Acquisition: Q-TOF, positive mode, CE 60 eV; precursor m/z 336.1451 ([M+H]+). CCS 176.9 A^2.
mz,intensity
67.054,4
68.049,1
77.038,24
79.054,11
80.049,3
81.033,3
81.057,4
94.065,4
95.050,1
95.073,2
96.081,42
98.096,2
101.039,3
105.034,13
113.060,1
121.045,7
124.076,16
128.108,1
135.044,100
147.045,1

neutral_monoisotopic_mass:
335.1369
Can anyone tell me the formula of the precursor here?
C17H22NO6+
What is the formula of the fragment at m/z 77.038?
C6H5+
Loss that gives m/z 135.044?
C9H15NO4
Anything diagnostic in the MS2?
135.044 = methylenedioxybenzyl or methoxybenzoyl, 77.038 = phenyl
Based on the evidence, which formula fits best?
C17H21NO6
Ring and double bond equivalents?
8
Identify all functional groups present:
carboxylic acid; amide; methoxy; benzene ring; piperidine
Chemical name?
1-[2-(1,3-dioxaindan-5-yl)acetyl]-3-(methoxymethyl)piperidine-3-carboxylic acid
Can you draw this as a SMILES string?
COCC1(C(=O)O)CCCN(C(=O)Cc2ccc3c(c2)OCO3)C1
